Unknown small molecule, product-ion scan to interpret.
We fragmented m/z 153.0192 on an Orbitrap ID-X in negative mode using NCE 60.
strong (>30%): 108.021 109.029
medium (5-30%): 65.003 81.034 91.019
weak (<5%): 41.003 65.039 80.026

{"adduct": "[M-H]-", "neutral_losses": "CO2 (carbon dioxide) to 109.029", "formula": "C7H6O4", "smiles": "c1ccc(C(=O)O)c(O)c1O", "name": "2,3-Dihydroxybenzoic acid"}
